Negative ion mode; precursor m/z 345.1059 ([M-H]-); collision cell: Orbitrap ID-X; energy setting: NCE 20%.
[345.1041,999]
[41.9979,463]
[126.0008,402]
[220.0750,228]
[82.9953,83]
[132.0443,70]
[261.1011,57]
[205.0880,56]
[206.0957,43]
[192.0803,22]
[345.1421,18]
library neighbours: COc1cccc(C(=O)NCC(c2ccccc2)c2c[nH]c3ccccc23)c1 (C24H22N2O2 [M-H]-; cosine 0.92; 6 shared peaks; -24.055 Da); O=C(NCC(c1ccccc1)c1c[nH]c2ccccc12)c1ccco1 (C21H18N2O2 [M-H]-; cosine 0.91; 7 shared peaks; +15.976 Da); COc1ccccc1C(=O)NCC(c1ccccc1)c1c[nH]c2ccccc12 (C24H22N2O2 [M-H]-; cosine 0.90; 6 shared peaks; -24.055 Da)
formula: C21H18N2OS
fragments: 126.0008 C5H4NOS-, 82.9953 C4H3S-, 41.9979 CNO-
smiles: O=C(NCC(c1ccccc1)c1c[nH]c2ccccc12)c1cccs1
name: N-[2-(1H-indol-3-yl)-2-phenylethyl]thiophene-2-carboxamide
